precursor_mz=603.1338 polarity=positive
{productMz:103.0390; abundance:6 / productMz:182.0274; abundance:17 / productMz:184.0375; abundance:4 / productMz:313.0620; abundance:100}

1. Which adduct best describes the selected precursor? [2M+Na]+
2. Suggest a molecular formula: C14H14N2O3S
3. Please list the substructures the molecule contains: carboxylic acid, amide, thioether, benzene ring, indole
4. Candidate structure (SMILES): O=C(NC1(C(=O)O)CCSC1)c1cccc2[nH]ccc12
5. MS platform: Bruker timsTOF Pro 2
6. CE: 40 eV
7. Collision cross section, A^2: 291.2
